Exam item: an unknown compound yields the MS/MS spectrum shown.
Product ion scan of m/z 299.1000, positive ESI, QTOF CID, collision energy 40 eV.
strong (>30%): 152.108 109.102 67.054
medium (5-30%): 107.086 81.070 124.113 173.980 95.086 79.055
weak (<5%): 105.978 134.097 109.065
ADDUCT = [M+H]+
NEUTRAL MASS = 298.0922
PRECURSOR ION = C12H19N4OS2+
FRAGMENTS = 152.108 C9H14NO+, 109.102 C8H13+, 67.054 C5H7+
FORMULA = C12H18N4OS2
RDBE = 6
GROUPS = urea, thioether, pyrrolidine
SMILES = CSc1nsc(NC(=O)N2CCC3CCCCC32)n1
